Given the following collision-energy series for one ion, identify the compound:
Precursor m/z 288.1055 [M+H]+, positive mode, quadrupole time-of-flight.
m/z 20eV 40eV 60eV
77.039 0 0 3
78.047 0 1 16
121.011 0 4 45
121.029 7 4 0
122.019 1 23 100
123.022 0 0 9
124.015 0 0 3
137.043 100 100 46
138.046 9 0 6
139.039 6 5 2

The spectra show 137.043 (C8H9S+) as the strongest signal at low energy, with 122.019 (C7H6S+) taking its place at high energy.
{"fragments": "137.043 C8H9S+, 122.019 C7H6S+, 121.011 C7H5S+, 78.047 C6H6+", "formula": "C16H17NO2S", "smiles": "CSc1ccc(CN(C)C(=O)c2ccccc2O)cc1"}
